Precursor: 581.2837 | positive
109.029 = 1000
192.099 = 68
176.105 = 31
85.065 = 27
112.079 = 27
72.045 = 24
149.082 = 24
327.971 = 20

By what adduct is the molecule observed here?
[2M+H]+
Elemental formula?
C14H18N4O3
What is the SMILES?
Cc1ccoc1C(=O)N1CCCC(O)(Cn2ccnn2)C1
Q: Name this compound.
1-(3-methylfuran-2-carbonyl)-3-[(1H-1,2,3-triazol-1-yl)methyl]piperidin-3-ol
Which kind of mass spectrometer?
Bruker timsTOF Pro 2
Collision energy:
60 eV
